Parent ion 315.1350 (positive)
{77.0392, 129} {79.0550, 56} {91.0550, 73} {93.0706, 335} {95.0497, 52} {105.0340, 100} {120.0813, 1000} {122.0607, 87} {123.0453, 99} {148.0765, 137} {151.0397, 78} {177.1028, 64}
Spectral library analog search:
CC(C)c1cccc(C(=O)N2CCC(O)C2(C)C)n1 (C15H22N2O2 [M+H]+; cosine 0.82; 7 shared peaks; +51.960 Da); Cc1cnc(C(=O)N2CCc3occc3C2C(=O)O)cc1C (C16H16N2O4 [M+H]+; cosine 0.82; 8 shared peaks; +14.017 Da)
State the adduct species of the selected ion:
[M+H]+
Formulas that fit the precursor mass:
C17H18N2O4 (+3.4 ppm), C15H15FN6O (-4.5 ppm), C9H22N4O6S (+5.5 ppm); 49 CHNOPSFCl formulas within 10 ppm
Molecular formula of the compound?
C17H18N2O4
Fragment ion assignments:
148.0765 C9H10NO+, 120.0813 C8H10N+, 105.0340 C7H5O+, 93.0706 C7H9+, 77.0392 C6H5+
Candidate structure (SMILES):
CC(C)c1cccc(C(=O)N2CCc3occc3C2C(=O)O)n1
MS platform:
Bruker timsTOF Pro 2
Collision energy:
40 eV
